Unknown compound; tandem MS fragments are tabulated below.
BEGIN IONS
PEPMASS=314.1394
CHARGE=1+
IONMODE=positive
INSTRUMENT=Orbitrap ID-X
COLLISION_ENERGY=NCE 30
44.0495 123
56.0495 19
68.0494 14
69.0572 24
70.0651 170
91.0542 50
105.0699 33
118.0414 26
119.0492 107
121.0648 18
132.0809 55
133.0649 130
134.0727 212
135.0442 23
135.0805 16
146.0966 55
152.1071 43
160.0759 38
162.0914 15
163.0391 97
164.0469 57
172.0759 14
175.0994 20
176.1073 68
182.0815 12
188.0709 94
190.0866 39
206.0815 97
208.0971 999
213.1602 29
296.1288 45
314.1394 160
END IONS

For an [M+H]+ ion, the uncharged species has mass 314.1394 - 1.0073 = 313.1321 Da.
Against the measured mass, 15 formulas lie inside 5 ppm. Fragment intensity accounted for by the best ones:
C15H20FNO5 -1.4 ppm, 93%
C18H19NO4 +2.3 ppm, 99%
C16H21F2NOS +3.0 ppm, 93%
Fragments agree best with C18H19NO4, which has 10 rings plus double bonds and a +2.3 ppm error.
Observed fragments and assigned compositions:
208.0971 C11H14NO3+, loss of C7H6O
206.0815 C11H12NO3+, loss of C7H8O
134.0727 C9H10O+, loss of C9H10NO3
133.0649 C9H9O+, loss of C9H11NO3
119.0492 C8H7O+, loss of C10H13NO3
70.0651 C4H8N+, loss of C14H12O4
44.0495 C2H6N+, loss of C16H14O4
Give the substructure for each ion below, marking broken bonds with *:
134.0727 *CCOc1ccccc1C*
133.0649 *CCOc1ccccc1C*
The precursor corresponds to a C18H19NO4 species with structure O=C(O)c1cccc(OCCN2CCOc3ccccc3C2)c1.
